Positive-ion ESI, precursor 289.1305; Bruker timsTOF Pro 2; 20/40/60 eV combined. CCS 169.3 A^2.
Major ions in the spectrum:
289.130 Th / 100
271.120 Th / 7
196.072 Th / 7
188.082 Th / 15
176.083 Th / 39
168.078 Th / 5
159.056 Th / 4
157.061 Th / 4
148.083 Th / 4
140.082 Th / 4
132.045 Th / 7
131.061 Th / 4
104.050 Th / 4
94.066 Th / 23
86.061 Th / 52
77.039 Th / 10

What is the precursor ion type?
[M+H]+
Determine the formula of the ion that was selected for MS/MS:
C14H17N4O3+
Marker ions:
77.039 = phenyl
Molecular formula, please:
C14H16N4O3
What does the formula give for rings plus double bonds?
9
Write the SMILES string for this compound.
O=C(Cc1noc(C2CNCCO2)n1)Nc1ccccc1
Name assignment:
2-{5-[(2R)-morpholin-2-yl]-1,2,4-oxadiazol-3-yl}-N-phenylacetamide
